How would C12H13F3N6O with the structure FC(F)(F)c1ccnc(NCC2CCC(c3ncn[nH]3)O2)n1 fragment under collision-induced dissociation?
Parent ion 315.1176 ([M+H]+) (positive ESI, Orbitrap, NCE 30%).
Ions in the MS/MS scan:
96.0556 [8.2] [C4H6N3+] 98.0349 [42.4] [C3H4N3O+] 108.0556 [17.1] [C5H6N3+] 122.0713 [14.1] [C6H8N3+] 124.0869 [10.1] [C6H10N3+] 134.0713 [100.0] [C7H8N3+] 152.0819 [77.3] [C7H10N3O+] 176.0433 [16.9] [C6H5F3N3+] 202.0589 [22.4] [C8H7F3N3+] 246.0853 [25.9] [C10H11F3N3O+] 297.1078 [23.2] [C12H12F3N6+] 315.1183 [43.6] [C12H14F3N6O+]
